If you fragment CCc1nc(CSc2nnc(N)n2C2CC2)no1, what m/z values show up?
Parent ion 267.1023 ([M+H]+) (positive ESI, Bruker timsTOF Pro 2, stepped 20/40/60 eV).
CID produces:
[m/z:267.103; i:100; ann:C10H15N6OS+ | m/z:211.077; i:9; ann:C7H11N6S+ | m/z:194.050; i:2; ann:C7H8N5S+ | m/z:169.055; i:3; ann:C6H9N4S+ | m/z:157.055; i:34; ann:C5H9N4S+ | m/z:156.045; i:6 | m/z:155.040; i:3; ann:C5H7N4S+ | m/z:141.024; i:16; ann:C4H5N4S+ | m/z:129.023; i:2; ann:C3H5N4S+ | m/z:123.067; i:10; ann:C5H7N4+ | m/z:117.024; i:4; ann:C2H5N4S+ | m/z:116.016; i:6 | m/z:113.071; i:2; ann:C5H9N2O+ | m/z:99.001; i:3; ann:C3H3N2S+ | m/z:98.060; i:2]
